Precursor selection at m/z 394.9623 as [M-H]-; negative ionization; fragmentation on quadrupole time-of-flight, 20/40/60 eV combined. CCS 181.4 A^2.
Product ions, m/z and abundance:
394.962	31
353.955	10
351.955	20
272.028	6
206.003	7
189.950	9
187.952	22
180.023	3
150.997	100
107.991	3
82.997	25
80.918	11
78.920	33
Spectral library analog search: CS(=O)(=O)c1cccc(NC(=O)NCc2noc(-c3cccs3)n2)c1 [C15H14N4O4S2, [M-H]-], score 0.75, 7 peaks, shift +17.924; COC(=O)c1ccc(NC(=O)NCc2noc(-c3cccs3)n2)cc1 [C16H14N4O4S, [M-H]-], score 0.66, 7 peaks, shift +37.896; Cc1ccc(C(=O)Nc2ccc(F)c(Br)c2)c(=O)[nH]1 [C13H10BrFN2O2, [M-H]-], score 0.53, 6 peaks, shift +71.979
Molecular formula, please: C14H10BrFN4O2S
Determine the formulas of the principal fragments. 150.997 C6H3N2OS-; 82.997 C4H3S-; 78.920 Br-
What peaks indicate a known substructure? 78.920 = bromide
Please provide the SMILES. O=C(NCc1noc(-c2cccs2)n1)Nc1ccc(F)cc1Br
